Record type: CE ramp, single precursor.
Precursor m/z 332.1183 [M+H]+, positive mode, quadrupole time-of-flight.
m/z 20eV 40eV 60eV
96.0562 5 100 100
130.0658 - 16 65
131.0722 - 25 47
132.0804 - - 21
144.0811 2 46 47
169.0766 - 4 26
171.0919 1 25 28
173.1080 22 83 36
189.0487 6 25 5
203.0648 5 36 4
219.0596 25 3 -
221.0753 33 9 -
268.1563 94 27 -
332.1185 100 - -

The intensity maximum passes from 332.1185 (C15H18N5O2S+) at low energy to 96.0562 (C4H6N3+) at high energy.
FRAGMENTS: 221.0753 C11H13N2OS+; 219.0596 C11H11N2OS+; 203.0648 C11H11N2S+; 189.0487 C10H9N2S+; 173.1080 C11H13N2+; 171.0919 C11H11N2+; 169.0766 C11H9N2+; 96.0562 C4H6N3+
FORMULA: C15H17N5O2S
SMILES: Cc1cccc(-n2ccnc2S(=O)(=O)Cc2ncnn2C)c1C
